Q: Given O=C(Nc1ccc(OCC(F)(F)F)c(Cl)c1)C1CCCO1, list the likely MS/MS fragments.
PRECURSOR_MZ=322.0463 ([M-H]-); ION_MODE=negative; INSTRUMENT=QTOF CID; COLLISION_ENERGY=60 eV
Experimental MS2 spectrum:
89.004:11[C6HO-] 132.009:27[C7H2NO2-] 167.986:100[C7H3ClNO2-]
